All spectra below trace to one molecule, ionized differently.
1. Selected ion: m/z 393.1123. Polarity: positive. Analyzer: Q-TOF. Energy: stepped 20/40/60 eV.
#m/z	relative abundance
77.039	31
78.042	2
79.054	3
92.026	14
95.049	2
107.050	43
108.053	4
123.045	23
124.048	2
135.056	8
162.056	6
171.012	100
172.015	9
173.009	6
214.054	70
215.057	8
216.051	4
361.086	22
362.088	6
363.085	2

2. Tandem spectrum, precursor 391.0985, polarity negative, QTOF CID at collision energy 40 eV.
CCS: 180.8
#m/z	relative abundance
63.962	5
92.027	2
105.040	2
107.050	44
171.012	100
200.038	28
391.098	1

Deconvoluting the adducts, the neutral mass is 392.1050 from 393.1123 as [M+H]+, 392.1058 from 391.0985 as [M-H]-.
- Molecular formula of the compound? C18H20N2O6S
- Main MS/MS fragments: from the [M-H]- precursor, 200.038 C8H10NO3S-; 171.012 C7H7O3S-; 107.050 C7H7O-; 63.962 O2S-
- What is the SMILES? COC(=O)c1ccccc1NC(=O)CN(C)S(=O)(=O)c1ccc(OC)cc1
